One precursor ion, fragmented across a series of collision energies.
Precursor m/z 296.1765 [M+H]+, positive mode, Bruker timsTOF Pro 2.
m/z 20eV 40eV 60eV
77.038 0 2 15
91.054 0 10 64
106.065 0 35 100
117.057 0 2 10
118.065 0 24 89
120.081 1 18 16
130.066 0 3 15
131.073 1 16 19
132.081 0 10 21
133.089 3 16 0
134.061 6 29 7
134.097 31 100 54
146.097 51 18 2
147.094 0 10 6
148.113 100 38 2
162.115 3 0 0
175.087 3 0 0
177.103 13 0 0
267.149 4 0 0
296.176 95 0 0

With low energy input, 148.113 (C10H14N+) is the prominent product ion; with high energy input, 106.065 (C7H8N+) is.
Fragments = 177.103 C10H13N2O+, 148.113 C10H14N+, 147.094 C9H11N2+, 146.097 C10H12N+, 134.097 C9H12N+, 134.061 C8H8NO+, 133.089 C9H11N+, 132.081 C9H10N+
Formula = C18H21N3O
Smiles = c1ccc2c(c1)N(C)CCN(Cc1ccc(C(N)=O)cc1)C2
